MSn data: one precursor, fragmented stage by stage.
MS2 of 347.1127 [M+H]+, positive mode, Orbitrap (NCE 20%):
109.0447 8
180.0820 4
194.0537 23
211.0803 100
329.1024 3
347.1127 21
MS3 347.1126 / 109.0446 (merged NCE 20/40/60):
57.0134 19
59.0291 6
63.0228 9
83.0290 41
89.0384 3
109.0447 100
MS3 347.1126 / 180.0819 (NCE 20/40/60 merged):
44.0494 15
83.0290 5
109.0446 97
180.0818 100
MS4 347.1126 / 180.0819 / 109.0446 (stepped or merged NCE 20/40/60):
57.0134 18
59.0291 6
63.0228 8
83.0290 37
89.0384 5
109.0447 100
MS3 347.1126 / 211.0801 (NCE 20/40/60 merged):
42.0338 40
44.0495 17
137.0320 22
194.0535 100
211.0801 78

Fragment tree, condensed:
C14H15F4N4O2+, minus C7H9F3N4O2 gives C7H6F+
C14H15F4N4O2+, minus C4H4F3N3O gives C10H11FNO+, minus C3H5NO gives C7H6F+
C14H15F4N4O2+, minus C8H5FO gives C6H10F3N4O+
Based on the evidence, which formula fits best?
C14H14F4N4O2
Structure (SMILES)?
Cn1c(C(F)(F)F)nn(CCNC(=O)Cc2ccc(F)cc2)c1=O
